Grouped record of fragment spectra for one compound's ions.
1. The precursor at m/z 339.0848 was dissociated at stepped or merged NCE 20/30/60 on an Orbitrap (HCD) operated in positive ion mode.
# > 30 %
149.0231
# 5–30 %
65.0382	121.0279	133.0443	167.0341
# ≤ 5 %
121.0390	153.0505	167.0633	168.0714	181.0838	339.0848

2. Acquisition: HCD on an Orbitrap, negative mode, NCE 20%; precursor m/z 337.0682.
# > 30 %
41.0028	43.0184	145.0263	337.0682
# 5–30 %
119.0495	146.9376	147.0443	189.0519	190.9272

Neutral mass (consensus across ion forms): 338.0775 from 339.0848 as [M+H]+, 338.0755 from 337.0682 as [M-H]-
Formula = C17H13F3O4
Fragments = from the [M-H]- precursor, 147.0443 C9H7O2-; 145.0263 C7H4F3-; 119.0495 C8H7O-; 43.0184 C2H3O-; 41.0028 C2HO-
Name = 2-((1-(2-(trifluoromethyl)phenyl)ethoxy)carbonyl)benzoic acid
Smiles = CC(OC(=O)c1ccccc1C(=O)O)c1ccccc1C(F)(F)F
